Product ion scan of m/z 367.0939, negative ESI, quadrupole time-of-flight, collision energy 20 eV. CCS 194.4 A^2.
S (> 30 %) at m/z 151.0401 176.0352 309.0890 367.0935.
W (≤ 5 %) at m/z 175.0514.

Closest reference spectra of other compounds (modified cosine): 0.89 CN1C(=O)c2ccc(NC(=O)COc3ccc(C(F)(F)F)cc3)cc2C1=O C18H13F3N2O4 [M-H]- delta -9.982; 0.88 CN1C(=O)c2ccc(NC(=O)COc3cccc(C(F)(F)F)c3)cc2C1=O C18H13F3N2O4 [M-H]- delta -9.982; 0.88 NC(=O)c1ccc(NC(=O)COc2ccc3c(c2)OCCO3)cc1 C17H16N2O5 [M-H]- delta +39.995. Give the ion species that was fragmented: [M-H]-. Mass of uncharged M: 368.1008. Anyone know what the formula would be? C19H16N2O6. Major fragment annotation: 309.0890 C17H13N2O4-; 176.0352 C9H6NO3-; 151.0401 C8H7O3-. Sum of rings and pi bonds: 13. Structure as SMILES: COC(=O)c1ccc(OCC(=O)Nc2ccc3c(c2)C(=O)N(C)C3=O)cc1. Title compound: methyl 4-{[(2-methyl-1,3-dioxo-2,3-dihydro-1H-isoindol-5-yl)carbamoyl]methoxy}benzoate.
